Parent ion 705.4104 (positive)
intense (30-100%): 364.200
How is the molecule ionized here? [2M+Na]+
Chemical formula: C20H27N3O2
Formula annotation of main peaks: 364.200 C20H27N3NaO2+
MS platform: Bruker timsTOF Pro 2
Energy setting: 20 eV
Collision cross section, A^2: 256.8
